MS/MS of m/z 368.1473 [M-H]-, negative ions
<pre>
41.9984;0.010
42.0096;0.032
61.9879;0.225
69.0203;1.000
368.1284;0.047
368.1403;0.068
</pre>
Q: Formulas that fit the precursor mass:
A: C17H19N7O3 (-1.0 ppm), C25H23NS (-1.5 ppm), C12H28ClN7S2 (+2.6 ppm), C14H28FN3O3S2 (-2.8 ppm), C16H32ClNO2S2 (-4.7 ppm); 39 CHNOPSFCl formulas within 5 ppm
Q: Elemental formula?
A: C17H19N7O3
Q: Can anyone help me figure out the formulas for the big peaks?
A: 69.0203 CHN4-
Q: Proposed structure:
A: CC12CCC(=O)N1c1ccccc1C(=O)N2CC(=O)NCCn1ncnn1
Q: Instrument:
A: Orbitrap ID-X
Q: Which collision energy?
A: NCE 15/20/30/60 merged
